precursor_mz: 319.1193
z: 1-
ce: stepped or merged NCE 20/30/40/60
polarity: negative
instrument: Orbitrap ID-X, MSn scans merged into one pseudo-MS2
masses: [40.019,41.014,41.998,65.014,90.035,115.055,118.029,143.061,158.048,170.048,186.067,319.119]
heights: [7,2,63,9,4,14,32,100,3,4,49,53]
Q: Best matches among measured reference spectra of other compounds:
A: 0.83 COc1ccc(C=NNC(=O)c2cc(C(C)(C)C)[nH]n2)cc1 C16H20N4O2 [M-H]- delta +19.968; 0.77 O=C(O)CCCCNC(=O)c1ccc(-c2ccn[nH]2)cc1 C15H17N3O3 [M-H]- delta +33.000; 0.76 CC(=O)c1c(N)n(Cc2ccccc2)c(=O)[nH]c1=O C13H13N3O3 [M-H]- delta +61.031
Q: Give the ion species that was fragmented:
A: [M-H]-
Q: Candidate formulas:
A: C12H23F3O4S (-1.1 ppm), C18H16N4O2 (-2.3 ppm), C13H24F4S2 (+3.2 ppm); 24 CHNOPSFCl formulas within 5 ppm
Q: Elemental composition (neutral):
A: C18H16N4O2
Q: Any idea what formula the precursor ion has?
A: C18H15N4O2-
Q: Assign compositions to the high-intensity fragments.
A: 186.067 C10H8N3O-; 143.061 C9H7N2-; 41.998 CNO-
Q: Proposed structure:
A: COc1ccc(C=NNC(=O)c2cc(-c3ccccc3)n[nH]2)cc1
